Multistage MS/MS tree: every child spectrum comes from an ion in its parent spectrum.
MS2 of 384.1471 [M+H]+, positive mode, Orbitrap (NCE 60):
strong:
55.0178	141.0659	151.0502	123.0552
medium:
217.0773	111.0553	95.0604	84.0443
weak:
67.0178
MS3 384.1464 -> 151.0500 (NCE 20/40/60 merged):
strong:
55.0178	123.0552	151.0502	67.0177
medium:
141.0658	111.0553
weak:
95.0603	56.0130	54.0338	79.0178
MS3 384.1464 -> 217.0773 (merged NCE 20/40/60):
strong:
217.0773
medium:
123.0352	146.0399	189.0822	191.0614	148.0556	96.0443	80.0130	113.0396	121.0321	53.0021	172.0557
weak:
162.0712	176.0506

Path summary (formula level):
C19H19FN5O3+ -(C12H12FN3O)-> C7H7N2O2+
C19H19FN5O3+ -(C7H9N3O2)-> C12H10FN2O+
- Provide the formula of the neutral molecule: C19H18FN5O3
- Give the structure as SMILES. C(CNC(=O)Cn1cnc(C)cc1=O)n1nc(-c2ccc(F)cc2)ccc1=O
